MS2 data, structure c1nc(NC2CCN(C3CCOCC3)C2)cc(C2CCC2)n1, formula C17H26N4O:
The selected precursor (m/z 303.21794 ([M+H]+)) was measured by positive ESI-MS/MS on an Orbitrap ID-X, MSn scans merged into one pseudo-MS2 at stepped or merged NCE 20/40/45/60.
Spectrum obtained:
**>30%** 275.18656 [C15H23N4O+] 303.21786 [C17H27N4O+] 174.10249 [C10H12N3+]
**5-30%** 146.07103 [C8H8N3+] 110.09628 [C7H12N+] 70.06499 [C4H8N+] 202.13369 [C12H16N3+] 154.12241 [C9H16NO+] 55.05415 [C4H7+] 82.06499 [C5H8N+] 67.05409 [C5H7+] 84.08063 [C5H10N+] 191.12902 [C10H15N4+] 119.06014 [C7H7N2+]
**<5%** 162.10253 [C9H12N3+] 78.03363 [C5H4N+]
